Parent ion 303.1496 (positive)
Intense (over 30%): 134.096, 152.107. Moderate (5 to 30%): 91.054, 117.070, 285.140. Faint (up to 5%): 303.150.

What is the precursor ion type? [M+H]+
If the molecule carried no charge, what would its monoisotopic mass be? 302.1431
What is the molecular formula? C17H19FN2O2
The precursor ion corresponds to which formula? C17H20FN2O2+
MS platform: Orbitrap ID-X
Energy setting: 20% (normalized)
